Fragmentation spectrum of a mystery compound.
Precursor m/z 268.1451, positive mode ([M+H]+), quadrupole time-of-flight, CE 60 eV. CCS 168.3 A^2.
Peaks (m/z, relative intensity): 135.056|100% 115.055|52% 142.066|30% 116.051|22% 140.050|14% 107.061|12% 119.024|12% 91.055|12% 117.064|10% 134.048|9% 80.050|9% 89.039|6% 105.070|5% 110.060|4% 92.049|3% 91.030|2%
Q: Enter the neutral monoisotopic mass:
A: 267.1372
Q: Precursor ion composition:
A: C16H18N3O+
Q: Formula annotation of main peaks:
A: 142.066 C10H8N+; 140.050 C10H6N+; 135.056 C7H7N2O+; 116.051 C8H6N+; 115.055 C9H7+
Q: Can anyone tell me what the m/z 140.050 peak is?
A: C10H6N+
Q: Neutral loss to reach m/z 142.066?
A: C6H10N2O
Q: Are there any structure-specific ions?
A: 91.055 = benzyl/tropylium
Q: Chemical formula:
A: C16H17N3O
Q: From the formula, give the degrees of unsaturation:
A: 10
Q: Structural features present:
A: urea; benzene ring; pyridine
Q: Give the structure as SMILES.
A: Cc1cnccc1NC(=O)N1CCc2ccccc2C1
